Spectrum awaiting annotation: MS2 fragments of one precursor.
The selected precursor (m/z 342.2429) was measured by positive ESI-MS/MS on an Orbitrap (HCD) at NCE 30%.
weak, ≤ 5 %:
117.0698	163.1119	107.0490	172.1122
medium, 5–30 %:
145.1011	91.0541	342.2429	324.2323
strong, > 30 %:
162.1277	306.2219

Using [M+H]+, the arithmetic 342.2429 - 1.0073 gives 341.2356 Da for M.
Exam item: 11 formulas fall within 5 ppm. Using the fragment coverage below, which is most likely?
C22H31NO2 +0.4 ppm, 78%
C15H31N7S -1.6 ppm, 70%
C19H32FNO3 -2.9 ppm, 62%
C17H32ClN5 +2.9 ppm, 61%
C15H28FN7O +4.9 ppm, 73%
C22H31NO2 was retained as the molecular formula: +0.4 ppm, RDBE 8, best fragment agreement.
Peak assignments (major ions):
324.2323 C22H30NO+, loss of water (H2O)
306.2219 C22H28N+, loss of two waters (H4O2)
163.1119 C11H15O+, loss of C11H17NO
162.1277 C11H16N+, loss of C11H16O2
145.1011 C11H13+, loss of C11H19NO2
117.0698 C9H9+, loss of C13H23NO2
91.0541 C7H7+, loss of C15H25NO2; benzyl/tropylium
These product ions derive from CCCC(NC(CCC)C(O)c1ccccc1)C(O)c1ccccc1, molecular formula C22H31NO2.
